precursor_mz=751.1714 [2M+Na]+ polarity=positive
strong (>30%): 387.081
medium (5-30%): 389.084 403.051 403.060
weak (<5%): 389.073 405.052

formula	C17H20N2O3S2
precursor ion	C34H40N4NaO6S4+
instrument	Bruker timsTOF Pro 2
collision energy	20 eV
ccs	260.4
